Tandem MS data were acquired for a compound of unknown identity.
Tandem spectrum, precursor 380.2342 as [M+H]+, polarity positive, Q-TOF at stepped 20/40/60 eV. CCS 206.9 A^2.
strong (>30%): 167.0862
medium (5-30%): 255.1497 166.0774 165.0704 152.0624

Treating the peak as [M+H]+ leaves a neutral of 380.2342 - 1.0073 = 379.2269 Da.
35 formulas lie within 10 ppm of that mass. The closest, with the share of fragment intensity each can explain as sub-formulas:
C14H31FN7O2P +2.2 ppm, 87%
C23H29N3O2 +2.5 ppm, 95%
C16H26FN9O +6.6 ppm, 87%
C28H29N -8.1 ppm, 85%
C19H25N9 +9.6 ppm, 85%
The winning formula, C23H29N3O2, shows a +2.5 ppm deviation and RDBE 11.
So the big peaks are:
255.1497 C16H19N2O+, loss of C7H11NO
167.0862 C13H11+, loss of C10H19N3O2
166.0774 C13H10+, loss of C10H20N3O2
165.0704 C13H9+, loss of C10H21N3O2
Substructure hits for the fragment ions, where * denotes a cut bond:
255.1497 *NCCC(=O)NC(c1ccccc1)c1ccccc1
167.0862 *C(c1ccccc1)c1ccccc1
166.0774 *C(c1ccccc1)c1ccccc1
165.0704 *C(c1ccccc1)c1ccccc1
Thus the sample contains 3-[(cyclohexylcarbamoyl)amino]-N-(diphenylmethyl)propanamide (C23H29N3O2), drawn as O=C(CCNC(=O)NC1CCCCC1)NC(c1ccccc1)c1ccccc1.
Closely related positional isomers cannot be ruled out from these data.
